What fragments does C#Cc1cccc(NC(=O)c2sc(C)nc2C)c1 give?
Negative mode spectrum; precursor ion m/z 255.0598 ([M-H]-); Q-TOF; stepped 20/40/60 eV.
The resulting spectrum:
High (30-100%): 70.9963, 112.0228 [C5H6NS-], 142.0297 [C9H4NO-], 255.0593 [C14H11N2OS-]
CCS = 161.6
